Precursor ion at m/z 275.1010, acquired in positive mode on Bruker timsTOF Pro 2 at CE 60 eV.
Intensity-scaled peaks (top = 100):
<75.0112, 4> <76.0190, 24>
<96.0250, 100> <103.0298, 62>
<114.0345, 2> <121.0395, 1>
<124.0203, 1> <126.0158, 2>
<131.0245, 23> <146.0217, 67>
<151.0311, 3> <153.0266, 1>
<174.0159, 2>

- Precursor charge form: [M+H]+
- Predicted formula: C12H13F3N2O2
- Translate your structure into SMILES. CC1COCCN1C(=O)c1cccnc1C(F)(F)F
